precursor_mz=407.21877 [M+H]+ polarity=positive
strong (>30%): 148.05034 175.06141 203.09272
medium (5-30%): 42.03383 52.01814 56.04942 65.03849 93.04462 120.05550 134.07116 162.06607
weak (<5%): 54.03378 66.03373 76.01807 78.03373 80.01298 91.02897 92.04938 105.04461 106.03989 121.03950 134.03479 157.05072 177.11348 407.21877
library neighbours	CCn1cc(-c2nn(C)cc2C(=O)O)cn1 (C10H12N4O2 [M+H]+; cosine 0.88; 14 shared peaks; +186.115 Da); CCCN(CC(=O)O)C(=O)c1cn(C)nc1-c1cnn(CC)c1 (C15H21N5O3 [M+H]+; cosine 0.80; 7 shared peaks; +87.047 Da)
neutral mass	406.2117
formula	C22H26N6O2
precursor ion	C22H27N6O2+
fragments	203.09272 C10H11N4O+, 175.06141 C8H7N4O+, 148.05034 C7H6N3O+
smiles	CCn1cc(-c2nn(C)cc2C(=O)NC2CCCN(c3ccc(C)cc3)C2=O)cn1
instrument	Orbitrap ID-X, MSn scans merged into one pseudo-MS2
collision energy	merged NCE 20/30/40/60
